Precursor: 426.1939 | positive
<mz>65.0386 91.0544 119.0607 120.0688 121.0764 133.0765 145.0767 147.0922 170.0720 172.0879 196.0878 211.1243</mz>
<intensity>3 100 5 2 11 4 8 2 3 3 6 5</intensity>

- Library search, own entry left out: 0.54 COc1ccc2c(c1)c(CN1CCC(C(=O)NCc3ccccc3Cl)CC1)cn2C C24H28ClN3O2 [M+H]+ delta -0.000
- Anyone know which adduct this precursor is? [M+H]+
- Mass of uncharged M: 425.1852
- Formula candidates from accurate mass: C19H29Cl2N7 (+1.1 ppm), C15H30ClFN7O2P (-1.2 ppm), C25H23N5O2 (+3.4 ppm), C13H31Cl2F2N7O2 (-4.3 ppm), C22H27N5O2S (-4.5 ppm); 62 CHNOPSFCl formulas within 5 ppm
- Top-ranked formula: C25H23N5O2
- Assign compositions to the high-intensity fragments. 145.0767 C9H9N2+, 121.0764 C7H9N2+, 91.0544 C7H7+
- What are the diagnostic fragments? 91.0544 = benzyl/tropylium
- RDBE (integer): 17
- Name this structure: BENZYL 3-[4-(PYRIDIN-2-YL)PIPERAZIN-1-YL]QUINOXALINE-2-CARBOXYLATE
- What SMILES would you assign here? O=C(OCc1ccccc1)c1nc2ccccc2nc1N1CCN(c2ccccn2)CC1
- Which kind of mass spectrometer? Orbitrap ID-X
- Collision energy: NCE 60%
